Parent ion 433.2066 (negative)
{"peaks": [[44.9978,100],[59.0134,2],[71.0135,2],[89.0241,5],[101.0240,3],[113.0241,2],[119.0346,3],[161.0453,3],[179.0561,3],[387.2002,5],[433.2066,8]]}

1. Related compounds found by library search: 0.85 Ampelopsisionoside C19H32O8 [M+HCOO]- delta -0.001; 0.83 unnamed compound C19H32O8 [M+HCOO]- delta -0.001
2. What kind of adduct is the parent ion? [M+HCOO]-
3. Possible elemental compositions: C18H35F3OS2 (+0.7 ppm), C15H34ClFN4O2S (+2.3 ppm), C19H32O8 (-3.4 ppm); 32 CHNOPSFCl formulas within 5 ppm
4. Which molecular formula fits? C19H32O8
5. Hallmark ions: 113.0241 = hexuronic-acid or hexose ring fragment; 59.0134 = acetate or sugar cross-ring ion
6. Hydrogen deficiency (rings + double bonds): 4
7. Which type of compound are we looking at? Lipids and lipid-like molecules > Prenol lipids
8. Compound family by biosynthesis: Terpenoids > Apocarotenoids > Megastigmanes
9. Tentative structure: CC(=O)C=CC1(O)C(C)CC(OC2OC(CO)C(O)C(O)C2O)CC1(C)C
10. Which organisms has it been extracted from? Breynia fruticosa, Boscia salicifolia
11. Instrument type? Orbitrap ID-X
12. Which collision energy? NCE 20
